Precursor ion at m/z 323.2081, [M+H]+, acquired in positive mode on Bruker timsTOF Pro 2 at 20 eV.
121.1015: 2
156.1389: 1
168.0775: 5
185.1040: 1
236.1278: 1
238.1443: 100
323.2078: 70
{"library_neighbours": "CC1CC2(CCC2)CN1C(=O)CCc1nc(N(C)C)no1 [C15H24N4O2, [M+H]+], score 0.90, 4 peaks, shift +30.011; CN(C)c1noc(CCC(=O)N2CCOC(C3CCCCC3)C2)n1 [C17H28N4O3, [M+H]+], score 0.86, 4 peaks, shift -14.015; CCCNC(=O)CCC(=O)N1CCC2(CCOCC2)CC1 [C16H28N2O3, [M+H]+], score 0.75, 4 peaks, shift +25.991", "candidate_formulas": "C16H26N4O3 (+1.0 ppm), C9H26N10OS (-1.1 ppm), C14H25F3N4O (+8.6 ppm), C12H22N10O (+9.4 ppm); 18 CHNOPSFCl formulas within 10 ppm", "formula": "C16H26N4O3", "fragments": "168.0775 C7H10N3O2+", "smiles": "C1CC2(CCOCC2)C(C)N1C(=O)CCc1nc(N(C)C)no1"}
